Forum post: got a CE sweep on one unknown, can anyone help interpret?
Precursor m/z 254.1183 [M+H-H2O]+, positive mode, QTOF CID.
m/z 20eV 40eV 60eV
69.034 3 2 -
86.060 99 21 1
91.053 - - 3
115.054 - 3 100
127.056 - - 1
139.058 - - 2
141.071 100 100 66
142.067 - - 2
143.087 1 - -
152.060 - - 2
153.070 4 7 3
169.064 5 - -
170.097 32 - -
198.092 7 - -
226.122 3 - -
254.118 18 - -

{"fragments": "170.097 C12H12N+, 141.071 C11H9+, 86.060 C4H8NO+", "formula": "C16H17NO3", "smiles": "CC(CNC(=O)Cc1cccc2ccccc12)C(=O)O"}
